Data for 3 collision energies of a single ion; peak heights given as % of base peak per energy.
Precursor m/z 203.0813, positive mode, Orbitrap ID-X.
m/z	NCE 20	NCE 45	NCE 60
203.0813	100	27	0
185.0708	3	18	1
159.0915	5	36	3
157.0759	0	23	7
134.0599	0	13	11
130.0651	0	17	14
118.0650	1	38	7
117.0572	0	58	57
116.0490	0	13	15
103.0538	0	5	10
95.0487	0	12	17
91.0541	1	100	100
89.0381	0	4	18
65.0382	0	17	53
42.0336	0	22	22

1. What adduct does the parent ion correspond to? [M+H]+
2. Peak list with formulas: 185.0708 C11H9N2O+; 159.0915 C10H11N2+; 157.0759 C10H9N2+; 95.0487 C6H7O+; 89.0381 C7H5+
3. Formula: C11H10N2O2
4. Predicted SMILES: Cc1ccn(-c2cccc(C(=O)O)c2)n1
